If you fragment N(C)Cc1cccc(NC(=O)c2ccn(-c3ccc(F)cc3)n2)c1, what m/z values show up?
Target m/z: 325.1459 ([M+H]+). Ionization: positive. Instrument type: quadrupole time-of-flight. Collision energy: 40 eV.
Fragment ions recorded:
mz,intensity
109.0458,26
122.0412,20
130.0660,72
132.0452,30
189.0468,43
236.0764,21
249.0844,19
250.0903,21
251.0977,64
252.0908,21
276.0936,28
294.1048,100
